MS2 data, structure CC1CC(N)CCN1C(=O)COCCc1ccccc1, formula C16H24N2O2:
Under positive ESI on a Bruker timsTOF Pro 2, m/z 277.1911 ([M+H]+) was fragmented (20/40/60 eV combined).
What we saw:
mass/charge	Rel. Int.	ion
105.070	100	C8H9+
277.192	24	C16H25N2O2+
77.040	17	C6H5+
79.055	14	C6H7+
103.055	13	C8H7+
98.097	6	C6H12N+
260.165	5	C16H22NO2+
232.170	4	C15H22NO+
CCS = 165.9
